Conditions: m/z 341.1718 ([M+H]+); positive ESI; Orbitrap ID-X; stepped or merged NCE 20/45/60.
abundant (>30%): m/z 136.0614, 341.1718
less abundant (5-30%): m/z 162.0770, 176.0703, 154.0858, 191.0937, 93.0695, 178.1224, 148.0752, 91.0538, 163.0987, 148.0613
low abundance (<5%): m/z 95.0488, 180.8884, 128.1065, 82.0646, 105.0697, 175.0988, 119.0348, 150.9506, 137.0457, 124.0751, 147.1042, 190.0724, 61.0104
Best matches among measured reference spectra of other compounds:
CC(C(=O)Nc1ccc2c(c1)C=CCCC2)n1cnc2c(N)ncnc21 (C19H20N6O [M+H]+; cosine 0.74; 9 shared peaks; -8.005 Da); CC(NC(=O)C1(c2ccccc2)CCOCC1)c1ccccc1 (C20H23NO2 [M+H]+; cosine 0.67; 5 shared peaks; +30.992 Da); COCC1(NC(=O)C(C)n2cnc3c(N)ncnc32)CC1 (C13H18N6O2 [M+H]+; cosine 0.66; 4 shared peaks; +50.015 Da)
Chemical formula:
C17H20N6O2
What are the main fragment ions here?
178.1224 C11H16NO+; 176.0703 C10H10NO2+; 162.0770 C7H8N5+; 136.0614 C5H6N5+; 93.0695 C7H9+
Structure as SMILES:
COc1c(C)ccc(NC(=O)C(C)n2cnc3c(N)ncnc32)c1C
